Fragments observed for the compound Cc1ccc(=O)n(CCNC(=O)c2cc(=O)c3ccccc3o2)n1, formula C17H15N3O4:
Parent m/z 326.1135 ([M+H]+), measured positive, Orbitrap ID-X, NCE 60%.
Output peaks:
strong: 89.038 111.055 137.071 216.066
medium: 117.033 129.045 145.028 173.023
